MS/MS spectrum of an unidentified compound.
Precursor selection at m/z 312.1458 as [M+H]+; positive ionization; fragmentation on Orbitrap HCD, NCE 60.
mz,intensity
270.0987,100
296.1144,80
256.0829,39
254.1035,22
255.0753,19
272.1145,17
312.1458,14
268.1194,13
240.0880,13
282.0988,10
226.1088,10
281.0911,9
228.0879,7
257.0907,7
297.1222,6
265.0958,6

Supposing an [M+H]+ ion, M works out to 312.1458 - 1.0073 = 311.1385 Da.
Formula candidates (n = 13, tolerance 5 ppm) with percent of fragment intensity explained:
C16H17N5O2 +1.0 ppm, 100%
C12H22FNO7 +1.6 ppm, 100%
C16H25NOS2 +2.5 ppm, 97%
Parsimony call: C16H17N5O2 (+1.0 ppm, RDBE 11) beats C12H22FNO7, which covers the fragments equally but needs more heteroatom kinds.
Assign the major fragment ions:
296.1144 C15H14N5O2+, loss of CH4
282.0988 C14H12N5O2+, loss of C2H6
272.1145 C13H14N5O2+, loss of C3H4
270.0987 C13H12N5O2+, loss of C3H6
268.1194 C14H14N5O+, loss of C2H4O
256.0829 C12H10N5O2+, loss of C4H8
255.0753 C12H9N5O2+, loss of C4H9
254.1035 C13H12N5O+, loss of C3H6O
240.0880 C12H10N5O+, loss of C4H8O
Which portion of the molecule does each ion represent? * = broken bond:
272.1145 *n1cnc2c(Nc3cc(OC)cc(OC)c3)ncnc21
270.0987 *n1cnc2c(Nc3cc(OC)cc(OC)c3)ncnc21
The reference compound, COc1cc(Nc2ncnc3c2ncn3C2CC2)cc(OC)c1, has the formula C16H17N5O2.
